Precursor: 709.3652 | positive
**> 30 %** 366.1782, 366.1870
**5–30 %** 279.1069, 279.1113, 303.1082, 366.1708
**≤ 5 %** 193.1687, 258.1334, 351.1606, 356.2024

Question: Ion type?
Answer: [2M+Na]+
Question: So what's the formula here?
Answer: C19H25N3O3
Question: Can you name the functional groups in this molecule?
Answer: amide; alcohol; methoxy; benzene ring; pyridine; piperidine
Question: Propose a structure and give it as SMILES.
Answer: COc1cccc2c(N3CCCC(O)(CC(=O)N(C)C)C3)nccc12
Question: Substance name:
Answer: 2-[3-hydroxy-1-(5-methoxyisoquinolin-1-yl)piperidin-3-yl]-N,N-dimethylacetamide
Question: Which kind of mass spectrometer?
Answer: Bruker timsTOF Pro 2
Question: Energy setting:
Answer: 60 eV
Question: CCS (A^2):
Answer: 265.8
